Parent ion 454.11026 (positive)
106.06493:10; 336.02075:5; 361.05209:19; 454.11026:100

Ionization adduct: [M+H]+
Possible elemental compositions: C19H23N3O6S2 (+0.3 ppm), C13H22ClFN9O2PS (+0.5 ppm), C15H23Cl2FN7O2P (+4.0 ppm), C16H20F4N5O2PS (+4.1 ppm); 150 CHNOPSFCl formulas within 5 ppm
Determine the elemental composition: C19H23N3O6S2
Give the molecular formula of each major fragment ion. 361.05209 C13H17N2O6S2+, 106.06493 C7H8N+
Canonical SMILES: COc1ccc(N2C(=O)C(C)CS2(=O)=O)cc1S(=O)(=O)N(C)CCc1ccncc1
MS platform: Orbitrap ID-X
Which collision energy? NCE 20%
